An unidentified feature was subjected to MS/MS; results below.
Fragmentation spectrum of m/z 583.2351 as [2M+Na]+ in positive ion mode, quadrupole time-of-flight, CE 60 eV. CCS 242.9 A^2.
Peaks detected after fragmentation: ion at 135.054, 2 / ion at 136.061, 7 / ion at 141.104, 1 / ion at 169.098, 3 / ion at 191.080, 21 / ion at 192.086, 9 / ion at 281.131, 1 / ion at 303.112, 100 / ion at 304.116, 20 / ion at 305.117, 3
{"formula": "C14H17FN2O3", "smiles": "CCN1CCN(CCOc2ccccc2F)C(=O)C1=O"}
